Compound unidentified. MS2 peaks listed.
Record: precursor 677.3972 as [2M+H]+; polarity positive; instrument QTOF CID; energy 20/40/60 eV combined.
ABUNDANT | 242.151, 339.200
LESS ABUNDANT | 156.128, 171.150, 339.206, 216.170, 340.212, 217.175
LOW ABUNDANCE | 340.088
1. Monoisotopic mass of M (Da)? 338.1954
2. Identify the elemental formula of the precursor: C32H53N8O8+
3. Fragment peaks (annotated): 242.151 C11H20N3O3+; 216.170 C10H22N3O2+; 171.150 C9H19N2O+
4. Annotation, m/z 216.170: C10H22N3O2+
5. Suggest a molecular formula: C16H26N4O4
6. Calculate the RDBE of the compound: 6
7. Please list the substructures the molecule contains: amide; imide; alcohol; tertiary amine; urea; piperazine; furan
8. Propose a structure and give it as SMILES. CC(O)CN1CCN(CC(=O)NC(=O)NCc2ccco2)C(C)C1
